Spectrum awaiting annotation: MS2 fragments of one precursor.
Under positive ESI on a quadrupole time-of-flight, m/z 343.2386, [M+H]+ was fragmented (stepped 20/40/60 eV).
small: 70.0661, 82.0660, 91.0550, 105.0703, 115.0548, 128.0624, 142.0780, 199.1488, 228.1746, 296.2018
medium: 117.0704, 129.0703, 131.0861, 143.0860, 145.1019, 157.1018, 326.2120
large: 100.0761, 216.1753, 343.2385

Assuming [M+H]+, what neutral mass results? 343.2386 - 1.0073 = 342.2313 Da.
10 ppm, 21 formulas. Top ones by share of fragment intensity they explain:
C12H32FN6O2P +1.4 ppm, 71%
C21H30N2O2 +1.7 ppm, 95%
C14H27FN8O +6.2 ppm, 81%
Formula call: C21H30N2O2 | +1.7 ppm | RDBE 8
Fragments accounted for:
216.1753 C15H22N+, loss of C6H9NO2
157.1018 C12H13+, loss of C9H18N2O2
131.0861 C10H11+, loss of C11H20N2O2
117.0704 C9H9+, loss of C12H22N2O2
100.0761 C5H10NO+, loss of C16H21NO
Correct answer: C1CC(N)(C(=O)N2CCCC3(CCCCc4ccccc43)C2)CCO1 with formula C21H30N2O2
